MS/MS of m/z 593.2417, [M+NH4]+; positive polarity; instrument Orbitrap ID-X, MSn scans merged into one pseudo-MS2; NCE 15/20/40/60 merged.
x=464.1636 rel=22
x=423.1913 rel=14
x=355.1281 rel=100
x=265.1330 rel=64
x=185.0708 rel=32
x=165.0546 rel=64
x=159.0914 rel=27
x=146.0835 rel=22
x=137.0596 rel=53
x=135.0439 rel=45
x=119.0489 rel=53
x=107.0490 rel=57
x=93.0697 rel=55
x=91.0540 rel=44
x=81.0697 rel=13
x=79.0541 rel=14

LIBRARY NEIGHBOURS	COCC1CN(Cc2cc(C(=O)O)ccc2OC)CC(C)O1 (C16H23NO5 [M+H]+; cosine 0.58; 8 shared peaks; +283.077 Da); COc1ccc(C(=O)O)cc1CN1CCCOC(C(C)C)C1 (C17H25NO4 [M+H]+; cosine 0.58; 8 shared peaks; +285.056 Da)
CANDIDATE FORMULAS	C33H38NO2PS2 (-0.5 ppm), C24H35F6N3O2S2 (+0.7 ppm), C28H30F4N5O2P (+1.0 ppm), C31H33N3O6S (-2.0 ppm), C22H36ClF2N3O10 (+3.7 ppm); 273 CHNOPSFCl formulas within 5 ppm
FORMULA	C31H33N3O6S
FRAGMENTS	137.0596 C8H9O2+; 135.0439 C8H7O2+; 119.0489 C8H7O+; 107.0490 C7H7O+; 93.0697 C7H9+
CLASS	Benzenoids > Benzene and substituted derivatives > Benzenesulfonamides
GROUPS	amide; methoxy; sulfonamide; carbamate; benzene ring; indole
NAME	zafirlukast
SMILES	COc1cc(C(=O)NS(=O)(=O)c2ccccc2C)ccc1Cc1cn(C)c2ccc(NC(=O)OC3CCCC3)cc12
